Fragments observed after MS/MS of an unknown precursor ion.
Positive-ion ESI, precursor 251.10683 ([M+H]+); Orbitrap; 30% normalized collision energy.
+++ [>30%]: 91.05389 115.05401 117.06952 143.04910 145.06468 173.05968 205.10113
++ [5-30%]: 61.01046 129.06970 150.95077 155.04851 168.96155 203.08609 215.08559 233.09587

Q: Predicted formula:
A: C17H14O2
Q: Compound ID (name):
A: Ralfuranone L
Q: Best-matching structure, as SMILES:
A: O=C1OCC(c2ccccc2)=C1Cc1ccccc1
Q: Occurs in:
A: Ralstonia solanacearum
